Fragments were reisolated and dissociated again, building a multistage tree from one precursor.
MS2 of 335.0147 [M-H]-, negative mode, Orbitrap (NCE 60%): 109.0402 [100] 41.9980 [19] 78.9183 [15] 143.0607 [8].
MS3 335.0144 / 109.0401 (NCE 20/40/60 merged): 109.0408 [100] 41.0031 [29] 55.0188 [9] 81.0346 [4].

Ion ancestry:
C13H12BrN4O2-, minus C8H7BrN2O gives C5H5N2O-
1. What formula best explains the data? C13H13BrN4O2
2. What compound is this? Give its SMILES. n1cc(Br)cc(C(=O)NCCn2nc(C)ccc2=O)c1
